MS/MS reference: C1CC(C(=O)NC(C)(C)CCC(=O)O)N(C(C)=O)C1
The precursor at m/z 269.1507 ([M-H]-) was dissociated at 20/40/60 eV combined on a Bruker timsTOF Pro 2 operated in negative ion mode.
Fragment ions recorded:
112.076	4	C6H10NO-
113.072	12	C5H9N2O-
155.082	2	C7H11N2O2-
155.119	8	C8H15N2O-
181.135	5	C10H17N2O-
183.150	69	C10H19N2O-
225.161	5	C12H21N2O2-
227.141	16	C11H19N2O3-
251.141	12	C13H19N2O3-
269.151	100	C13H21N2O4-
Ion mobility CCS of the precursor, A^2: 165.5
